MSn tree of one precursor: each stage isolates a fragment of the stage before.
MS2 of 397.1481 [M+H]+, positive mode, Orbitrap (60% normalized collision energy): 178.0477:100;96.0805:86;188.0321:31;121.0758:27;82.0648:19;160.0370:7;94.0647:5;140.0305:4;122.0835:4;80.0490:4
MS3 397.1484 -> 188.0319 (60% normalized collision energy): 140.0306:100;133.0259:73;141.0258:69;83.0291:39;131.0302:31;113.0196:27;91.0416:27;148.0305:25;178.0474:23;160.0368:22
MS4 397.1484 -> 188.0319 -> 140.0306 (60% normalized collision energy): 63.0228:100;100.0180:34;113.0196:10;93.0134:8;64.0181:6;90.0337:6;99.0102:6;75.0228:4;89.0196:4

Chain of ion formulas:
C18H20F3N4O3+ -(C10H15N3O2)-> C8H5F3NO+ -(CHFO)-> C7H4F2N+
FORMULA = C18H19F3N4O3
SMILES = c1cc(C(F)(F)F)cc(CC(=O)N2CCC3CCC32c2nnc(COC)o2)n1
